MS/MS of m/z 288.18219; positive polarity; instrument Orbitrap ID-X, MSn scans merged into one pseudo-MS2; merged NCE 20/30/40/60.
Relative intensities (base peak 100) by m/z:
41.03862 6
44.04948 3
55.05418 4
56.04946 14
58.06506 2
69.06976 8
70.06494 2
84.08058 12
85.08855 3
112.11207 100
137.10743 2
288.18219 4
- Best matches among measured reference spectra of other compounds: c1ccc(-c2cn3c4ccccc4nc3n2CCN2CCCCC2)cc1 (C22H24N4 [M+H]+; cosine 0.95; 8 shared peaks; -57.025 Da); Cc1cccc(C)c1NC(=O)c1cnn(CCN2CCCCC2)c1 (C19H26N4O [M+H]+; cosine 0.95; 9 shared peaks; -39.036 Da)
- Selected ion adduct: [M+H]+
- Which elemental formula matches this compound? C15H21N5O
- Looking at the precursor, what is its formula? C15H22N5O+
- Anything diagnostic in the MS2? 84.08058 = tetrahydropyridinium (piperidine type)
- Structure, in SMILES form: c1(-c2cn(CCN3CCCCC3)nn2)cccc(CO)n1
